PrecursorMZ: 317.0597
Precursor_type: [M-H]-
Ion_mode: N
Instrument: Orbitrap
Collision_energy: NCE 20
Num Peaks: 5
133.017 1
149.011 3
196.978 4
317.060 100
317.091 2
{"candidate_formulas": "C10H21Cl2N2O3P (+0.9 ppm), C15H14N2O4S (-1.4 ppm), C13H8F2N6O2 (-2.2 ppm), C23H10O2 (-3.5 ppm); 39 CHNOPSFCl formulas within 5 ppm", "formula": "C15H14N2O4S", "fragments": "196.978 C7H3NO4S-", "smiles": "CN(Cc1ccccc1)S(=O)(=O)c1ccc2[nH]c(=O)oc2c1"}
